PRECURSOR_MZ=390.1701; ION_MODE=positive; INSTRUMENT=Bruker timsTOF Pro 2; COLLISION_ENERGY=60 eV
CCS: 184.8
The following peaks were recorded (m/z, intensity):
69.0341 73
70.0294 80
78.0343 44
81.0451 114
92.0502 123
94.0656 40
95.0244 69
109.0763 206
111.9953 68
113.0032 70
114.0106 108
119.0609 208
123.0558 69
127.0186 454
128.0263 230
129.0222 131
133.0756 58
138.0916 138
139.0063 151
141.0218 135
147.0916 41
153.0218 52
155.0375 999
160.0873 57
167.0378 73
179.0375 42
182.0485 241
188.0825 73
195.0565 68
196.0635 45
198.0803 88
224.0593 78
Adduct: [M+H]+
Candidate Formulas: C13H28FN3O7S (-1.0 ppm), C19H24ClN5O2 (+2.5 ppm), C16H25ClF5N3 (-7.4 ppm), C16H24FN3O7 (+7.7 ppm), C11H25ClFN7O5 (+9.9 ppm); 95 CHNOPSFCl formulas within 10 ppm
Formula: C19H24ClN5O2
Fragments: 182.0485 C8H9ClN3+, 155.0375 C7H8ClN2+, 139.0063 C6H4ClN2+, 119.0609 C7H7N2+, 109.0763 C6H9N2+
Smiles: CCn1cc(C2OCCC2C(=O)N2CCN(c3ccncc3Cl)CC2)cn1
